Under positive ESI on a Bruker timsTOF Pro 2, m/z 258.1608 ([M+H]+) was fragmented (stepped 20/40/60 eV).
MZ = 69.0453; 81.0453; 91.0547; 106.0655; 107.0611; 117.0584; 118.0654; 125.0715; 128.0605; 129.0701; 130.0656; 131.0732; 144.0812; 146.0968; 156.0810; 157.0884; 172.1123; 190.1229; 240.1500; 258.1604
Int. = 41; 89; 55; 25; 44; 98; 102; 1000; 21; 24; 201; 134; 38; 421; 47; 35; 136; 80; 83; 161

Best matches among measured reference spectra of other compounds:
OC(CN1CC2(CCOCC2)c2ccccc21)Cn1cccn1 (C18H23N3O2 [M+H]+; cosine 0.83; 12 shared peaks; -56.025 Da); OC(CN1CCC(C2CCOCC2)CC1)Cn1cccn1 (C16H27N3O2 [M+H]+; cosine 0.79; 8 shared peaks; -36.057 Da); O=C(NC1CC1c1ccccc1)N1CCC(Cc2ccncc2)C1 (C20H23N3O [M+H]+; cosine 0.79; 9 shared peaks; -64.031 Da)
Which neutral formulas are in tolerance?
C12H20FN3O2 (-1.7 ppm), C15H19N3O (+2.8 ppm), C14H24ClNO (-4.3 ppm), C9H21F2N3O3 (-6.1 ppm), C8H16FN9 (+8.8 ppm); 8 CHNOPSFCl formulas within 10 ppm
Which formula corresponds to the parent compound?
C15H19N3O
What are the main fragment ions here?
146.0968 C10H12N+; 130.0656 C9H8N+; 125.0715 C6H9N2O+
What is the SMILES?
c1ccnn1CC(O)CN1CC(C)c2ccccc21
